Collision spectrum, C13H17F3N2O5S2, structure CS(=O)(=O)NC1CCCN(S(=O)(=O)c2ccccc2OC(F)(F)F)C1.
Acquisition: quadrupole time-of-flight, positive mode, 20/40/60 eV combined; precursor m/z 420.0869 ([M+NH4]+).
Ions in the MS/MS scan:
STRONG, 30-100%: m/z 403.061, 308.056, 224.983, 95.030
MEDIUM, 5-30%: m/z 254.009, 111.025, 405.058, 158.018, 158.992, 234.003, 310.054, 123.036
WEAK, 0-5%: m/z 82.065, 70.065, 226.980, 151.043, 75.023, 92.026, 83.073, 83.029
